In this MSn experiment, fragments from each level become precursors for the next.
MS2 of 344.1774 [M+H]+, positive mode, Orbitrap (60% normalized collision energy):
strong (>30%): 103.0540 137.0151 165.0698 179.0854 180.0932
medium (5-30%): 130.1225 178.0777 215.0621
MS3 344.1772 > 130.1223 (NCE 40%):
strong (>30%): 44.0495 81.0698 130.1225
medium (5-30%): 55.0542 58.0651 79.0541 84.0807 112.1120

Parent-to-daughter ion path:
C21H27ClNO+ -(C14H11Cl)-> C7H16NO+
Assigned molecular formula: C21H26ClNO. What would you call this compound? clemastine. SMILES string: CN1CCCC1CCOC(C)(c1ccccc1)c1ccc(Cl)cc1.
